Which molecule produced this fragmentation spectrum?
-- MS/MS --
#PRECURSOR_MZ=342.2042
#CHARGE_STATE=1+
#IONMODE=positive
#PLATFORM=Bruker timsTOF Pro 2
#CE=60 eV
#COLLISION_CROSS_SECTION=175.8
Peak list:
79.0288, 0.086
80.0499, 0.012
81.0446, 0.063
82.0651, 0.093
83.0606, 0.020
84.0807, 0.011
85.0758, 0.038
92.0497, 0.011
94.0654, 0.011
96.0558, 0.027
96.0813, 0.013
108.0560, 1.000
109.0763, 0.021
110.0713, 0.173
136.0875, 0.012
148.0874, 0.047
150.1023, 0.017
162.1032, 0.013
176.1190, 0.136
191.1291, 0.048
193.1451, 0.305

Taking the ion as [M+H]+, the neutral mass is 342.2042 - 1.0073 = 341.1969 Da.
Within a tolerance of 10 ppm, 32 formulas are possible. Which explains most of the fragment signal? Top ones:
C17H23N7O +1.5 ppm, 100%
C14H24FN7O2 -1.8 ppm, 100%
C16H27N3O5 +5.4 ppm, 100%
No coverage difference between C17H23N7O and C16H27N3O5 was observed; formula = C17H23N7O (+1.5 ppm, RDBE 10).
Explained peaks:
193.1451 C10H17N4+, loss of C7H7N3O
176.1190 C10H14N3+, loss of C7H10N4O
110.0713 C5H8N3+, loss of C12H16N4O
108.0560 C5H6N3+, loss of C12H18N4O
82.0651 C5H8N+, loss of C12H16N6O
81.0446 C4H5N2+, loss of C13H19N5O
79.0288 C4H3N2+, loss of C13H21N5O
Bond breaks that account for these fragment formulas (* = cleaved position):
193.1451 *N1CCC(c2nnc3n2CCC3)CC1
176.1190 *CCC(CC*)c1nnc2n1CCC2
82.0651 *C1CCN(*)CC1
81.0446 *c1ncccn1
The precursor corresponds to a C17H23N7O species with structure O=C(CCNc1ncccn1)N1CCC(c2nnc3n2CCC3)CC1.
